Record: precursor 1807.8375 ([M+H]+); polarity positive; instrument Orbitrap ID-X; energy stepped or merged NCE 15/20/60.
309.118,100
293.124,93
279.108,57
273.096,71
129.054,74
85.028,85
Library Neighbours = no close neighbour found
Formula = C82H134O43
Fragments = 309.118 C12H21O9+; 293.124 C12H21O8+; 85.028 C4H5O2+
Np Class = Terpenoids; Triterpenoids; Oleanane triterpenoids
Groups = ester, alcohol, glycoside
Smiles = C12(C)CCC3(C(=O)OC4OC(COC5OC(CO)C(OC6OC(C)C(O)C(O)C6O)C(O)C5O)C(O)C(O)C4O)CCC(C)(C)CC3C1=CCC1C3(C)CCC(OC4OCC(O)C(O)C4OC4OC(C)C(O)C(OC5OCC(OC6OC(CO)C(OC7OC(COC8OC(C)C(O)C(O)C8O)C(O)C(O)C7O)C(O)C6O)C(O)C5O)C4O)C(C)(C)C3CCC12C
Name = Clematichinenoside AR
